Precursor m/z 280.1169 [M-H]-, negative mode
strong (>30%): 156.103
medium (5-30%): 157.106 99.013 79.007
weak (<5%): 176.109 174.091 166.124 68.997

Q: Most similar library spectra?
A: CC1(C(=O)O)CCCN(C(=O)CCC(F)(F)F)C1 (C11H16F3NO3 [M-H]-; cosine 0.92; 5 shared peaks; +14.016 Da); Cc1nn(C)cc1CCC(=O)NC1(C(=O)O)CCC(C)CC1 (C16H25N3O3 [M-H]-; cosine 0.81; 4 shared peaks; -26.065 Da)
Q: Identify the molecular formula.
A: C12H18F3NO3
Q: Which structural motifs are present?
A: carboxylic acid, amide, trifluoromethyl
Q: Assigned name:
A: 4-methyl-1-(4,4,4-trifluorobutanamido)cyclohexane-1-carboxylic acid
Q: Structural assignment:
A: C(CC(=O)NC1(C(=O)O)CCC(C)CC1)C(F)(F)F
Q: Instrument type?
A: Bruker timsTOF Pro 2
Q: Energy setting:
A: 40 eV
Q: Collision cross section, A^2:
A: 163.1
